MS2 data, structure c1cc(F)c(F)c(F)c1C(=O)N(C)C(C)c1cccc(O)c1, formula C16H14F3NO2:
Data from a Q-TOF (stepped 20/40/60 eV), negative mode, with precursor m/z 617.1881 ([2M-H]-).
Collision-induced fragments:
119.051; 26 C8H7O-
131.011; 16 C6H2F3-
188.032; 2 C8H5F3NO-
253.055; 4 C15H8FNO2-
258.050; 3 C15H8F2O2-
308.091; 100 C16H13F3NO2-
